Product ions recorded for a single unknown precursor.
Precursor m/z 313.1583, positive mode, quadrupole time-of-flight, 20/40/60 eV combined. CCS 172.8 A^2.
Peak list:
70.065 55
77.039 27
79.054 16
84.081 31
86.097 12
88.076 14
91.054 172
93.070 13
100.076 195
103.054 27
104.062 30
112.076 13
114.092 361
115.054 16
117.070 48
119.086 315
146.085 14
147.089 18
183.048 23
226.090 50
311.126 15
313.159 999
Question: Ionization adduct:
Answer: [M+H]+
Question: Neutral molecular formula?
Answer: C15H24N2O3S
Question: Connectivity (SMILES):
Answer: Cc1cc(C)c(S(=O)(=O)NCCN2CCOCC2)cc1C
